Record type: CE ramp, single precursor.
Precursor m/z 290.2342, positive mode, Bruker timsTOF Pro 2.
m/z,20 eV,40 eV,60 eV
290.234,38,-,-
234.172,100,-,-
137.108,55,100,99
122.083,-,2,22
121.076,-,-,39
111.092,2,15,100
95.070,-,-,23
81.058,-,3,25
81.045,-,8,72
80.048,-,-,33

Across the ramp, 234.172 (C12H20N5+) is the base peak at the low end and 111.092 (C6H11N2+) at the high end.
Fragmented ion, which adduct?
[M+H]+
Which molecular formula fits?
C16H27N5
Output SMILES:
Cc1nn(C)c(C)c1C(C)NCc1cnn(C(C)(C)C)c1
